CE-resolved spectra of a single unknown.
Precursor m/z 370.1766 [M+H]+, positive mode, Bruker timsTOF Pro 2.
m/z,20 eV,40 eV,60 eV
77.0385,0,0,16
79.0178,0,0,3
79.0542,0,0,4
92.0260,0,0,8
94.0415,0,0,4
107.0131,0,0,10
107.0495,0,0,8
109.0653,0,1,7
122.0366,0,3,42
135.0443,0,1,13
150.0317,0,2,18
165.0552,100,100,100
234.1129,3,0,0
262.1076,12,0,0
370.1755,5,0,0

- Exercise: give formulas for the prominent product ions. 262.1076 C14H16NO4+; 165.0552 C9H9O3+; 135.0443 C8H7O2+; 107.0131 C6H3O2+; 77.0385 C6H5+
- Formula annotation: C20H23N3O4
- Propose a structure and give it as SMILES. COc1ccc(C(=O)N2CCCC2C(=O)NCc2cccnc2)c(OC)c1
- Compound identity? 1-(2,4-dimethoxybenzoyl)-N-[(pyridin-3-yl)methyl]pyrrolidine-2-carboxamide
